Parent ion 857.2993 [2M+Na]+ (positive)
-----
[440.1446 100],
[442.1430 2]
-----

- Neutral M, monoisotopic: 417.1545
- What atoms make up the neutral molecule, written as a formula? C21H27N3O2S2
- Which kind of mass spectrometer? Bruker timsTOF Pro 2
- Energy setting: 60 eV
- Collision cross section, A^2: 284.1
